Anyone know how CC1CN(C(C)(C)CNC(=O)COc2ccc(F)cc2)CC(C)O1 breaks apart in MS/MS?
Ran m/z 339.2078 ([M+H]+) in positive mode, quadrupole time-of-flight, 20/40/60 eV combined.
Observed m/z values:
mz,intensity,formula
72.081,53,C4H10N+
77.039,60,C6H5+
84.081,177,C5H10N+
95.029,446,C6H4F+
97.045,270,C6H6F+
98.097,177,C6H12N+
113.084,86,C6H11NO+
116.107,296,C6H14NO+
125.040,600,C7H6FO+
196.114,77,C11H15FNO+
224.109,797,C12H15FNO2+
339.208,999,C18H28FN2O3+
CCS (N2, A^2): 186.3
